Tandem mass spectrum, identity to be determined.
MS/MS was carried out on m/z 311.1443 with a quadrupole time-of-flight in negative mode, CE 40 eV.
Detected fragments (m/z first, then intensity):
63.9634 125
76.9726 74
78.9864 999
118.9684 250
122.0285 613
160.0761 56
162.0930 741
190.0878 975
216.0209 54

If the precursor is [M-H]-, then M = 311.1443 + 1.0073 = 312.1516 Da.
There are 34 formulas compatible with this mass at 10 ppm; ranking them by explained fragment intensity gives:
C15H24N2O3S +2.6 ppm, 97%
C8H21FN8O2S +7.5 ppm, 92%
C9H25N6O2PS +5.9 ppm, 90%
C13H18F2N6O +1.8 ppm, 61%
C15H21FN2O4 +9.7 ppm, 61%
The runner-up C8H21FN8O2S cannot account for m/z 118.9684, which C15H24N2O3S explains as C2HNO3S-.
Consensus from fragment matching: C15H24N2O3S (+2.6 ppm error, RDBE 5).
Fragment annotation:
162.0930 C10H12NO-, loss of C5H11NO2S
122.0285 C3H8NO2S-, loss of C12H15NO
118.9684 C2HNO3S-, loss of C13H22N
78.9864 CH3O2S-, loss of C14H20N2O
63.9634 O2S-, loss of C15H23N2O
Output: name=2-(diethylsulfamoyl)-N-[1-(4-methylphenyl)ethyl]acetamide; formula=C15H24N2O3S; smiles=CCN(CC)S(=O)(=O)CC(=O)NC(C)c1ccc(C)cc1
